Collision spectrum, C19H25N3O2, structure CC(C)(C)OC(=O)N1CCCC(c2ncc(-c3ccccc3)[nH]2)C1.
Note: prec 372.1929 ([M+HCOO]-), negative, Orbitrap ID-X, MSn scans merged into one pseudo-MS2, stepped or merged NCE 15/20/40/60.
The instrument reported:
- High (above 30% of base peak): 226.1350 [C14H16N3-],326.1868 [C19H24N3O2-]
- Mid (5-30%): 156.0694 [C10H8N2-],157.0772 [C10H9N2-],169.0771 [C11H9N2-]
- Low (below 5%): 224.1192 [C14H14N3-]
